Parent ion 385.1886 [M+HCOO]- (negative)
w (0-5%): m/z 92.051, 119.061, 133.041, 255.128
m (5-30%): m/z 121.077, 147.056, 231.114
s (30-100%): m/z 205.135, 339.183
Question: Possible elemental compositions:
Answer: C19H24N4O2 (+1.4 ppm), C9H25FN10OS (-4.0 ppm), C13H26F2N4O4 (-5.3 ppm), C19H29FO2S (+9.3 ppm), C17H34Cl2O2 (-9.4 ppm); 39 CHNOPSFCl formulas within 10 ppm
Question: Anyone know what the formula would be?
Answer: C19H24N4O2
Question: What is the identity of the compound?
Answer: 3-methyl-N-{3-[({[(pyridin-3-yl)methyl]carbamoyl}amino)methyl]phenyl}butanamide
Question: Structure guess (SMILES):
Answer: CC(C)CC(=O)Nc1cccc(CNC(=O)NCc2cccnc2)c1
Question: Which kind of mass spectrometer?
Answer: Bruker timsTOF Pro 2
Question: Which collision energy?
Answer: stepped 20/40/60 eV
Question: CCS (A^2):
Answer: 195.8
